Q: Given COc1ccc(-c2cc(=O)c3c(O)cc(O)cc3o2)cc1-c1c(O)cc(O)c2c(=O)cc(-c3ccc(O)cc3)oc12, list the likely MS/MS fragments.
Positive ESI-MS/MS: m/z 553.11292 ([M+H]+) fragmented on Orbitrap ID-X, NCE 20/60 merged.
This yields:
```text
(121.02807,100)
(553.11215,89) <C31H21O10+>
(521.08695,16) <C30H17O9+>
(417.06074,13) <C23H13O8+>
(403.04513,11)
(153.01793,9) <C7H5O4+>
(297.07614,8)
(401.10221,6) <C24H17O6+>
(283.06041,6) <C16H11O5+>
(376.05789,3)
(321.07608,3)
(418.06856,3) <C23H14O8+>
```
